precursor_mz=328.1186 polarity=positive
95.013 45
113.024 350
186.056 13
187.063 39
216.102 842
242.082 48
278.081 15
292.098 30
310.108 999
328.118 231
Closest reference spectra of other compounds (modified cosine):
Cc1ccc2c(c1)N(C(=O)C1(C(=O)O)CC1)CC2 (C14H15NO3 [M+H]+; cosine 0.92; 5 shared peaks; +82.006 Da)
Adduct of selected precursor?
[M+H]+
Neutral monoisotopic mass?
327.1107
Candidate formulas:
C18H17NO5 (+2.0 ppm), C13H23F2NO2S2 (-7.7 ppm), C18H18ClN3O (-7.7 ppm); 52 CHNOPSFCl formulas within 10 ppm
State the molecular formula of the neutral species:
C18H17NO5
Annotated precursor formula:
C18H18NO5+
Exercise: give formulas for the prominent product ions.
310.108 C18H16NO4+; 216.102 C13H14NO2+; 113.024 C5H5O3+
Which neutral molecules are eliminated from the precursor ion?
H2O (water) to 310.108
Annotated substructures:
carboxylic acid, amide, methoxy, benzene ring
Output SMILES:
COc1cccc(Oc2ccc(NC(=O)C3(C(=O)O)CC3)cc2)c1
Which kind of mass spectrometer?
Bruker timsTOF Pro 2
Which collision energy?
20 eV
